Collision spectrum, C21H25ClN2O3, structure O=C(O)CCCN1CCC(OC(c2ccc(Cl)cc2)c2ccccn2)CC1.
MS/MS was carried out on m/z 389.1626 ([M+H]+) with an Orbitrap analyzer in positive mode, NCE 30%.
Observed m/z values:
84.0808:2[C5H10N+] 167.0732:16[C12H9N+] 170.1178:33[C9H16NO2+] 186.1128:2[C9H16NO3+] 202.0421:100[C12H9ClN+]
